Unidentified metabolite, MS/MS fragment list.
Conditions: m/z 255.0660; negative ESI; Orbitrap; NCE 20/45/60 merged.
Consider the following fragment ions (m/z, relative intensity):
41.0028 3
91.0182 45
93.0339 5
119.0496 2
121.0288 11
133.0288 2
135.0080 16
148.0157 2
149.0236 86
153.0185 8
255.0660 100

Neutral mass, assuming [M-H]-: 255.0660 + 1.0073 = 256.0733 Da.
We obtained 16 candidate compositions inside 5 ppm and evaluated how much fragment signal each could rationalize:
C13H14F2OS -0.3 ppm, 93%
C15H12O4 -1.1 ppm, 100%
C6H14FN4O4P -1.5 ppm, 75%
C9H13N4O3P +2.9 ppm, 96%
C8H9FN6O3 +4.9 ppm, 96%
C15H12O4 was retained as the molecular formula: -1.1 ppm, RDBE 10, best fragment agreement.
Explaining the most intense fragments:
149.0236 C8H5O3-, loss of C7H6O
135.0080 C7H3O3-, loss of C8H8O
121.0288 C7H5O2-, loss of C8H6O2
93.0339 C6H5O-, loss of C9H6O3
91.0182 C6H3O-, loss of C9H8O3
Bond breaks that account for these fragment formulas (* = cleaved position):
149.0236 *COc1cc(O)ccc1C(*)=O
135.0080 *Oc1cc(O)ccc1C(*)=O
93.0339 *c1ccc(O)cc1
91.0182 *c1ccc(O)cc1
Identify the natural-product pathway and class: Shikimates and Phenylpropanoids; Isoflavonoids; Isoflavanones
Assigned: s-dihydrodaidzein / C15H12O4 / O=C1c2ccc(O)cc2OCC1c1ccc(O)cc1
